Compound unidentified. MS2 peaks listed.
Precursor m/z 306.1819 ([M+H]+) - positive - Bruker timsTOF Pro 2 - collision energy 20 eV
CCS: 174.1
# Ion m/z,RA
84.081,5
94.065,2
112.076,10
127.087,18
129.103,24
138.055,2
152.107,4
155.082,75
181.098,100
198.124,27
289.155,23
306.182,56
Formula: C16H23N3O3
Smiles: c1(OCCNC(=O)N2CCCC(C(N)=O)C2)cccc(C)c1
